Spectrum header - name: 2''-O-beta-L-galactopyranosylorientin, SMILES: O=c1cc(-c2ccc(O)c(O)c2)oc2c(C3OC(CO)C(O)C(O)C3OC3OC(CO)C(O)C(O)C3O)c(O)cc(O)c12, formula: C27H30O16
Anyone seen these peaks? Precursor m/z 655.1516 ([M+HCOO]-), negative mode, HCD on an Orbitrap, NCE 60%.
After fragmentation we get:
357.061 11
327.050 53
309.039 100
299.055 11
298.047 8
297.039 16
285.039 6
59.013 5
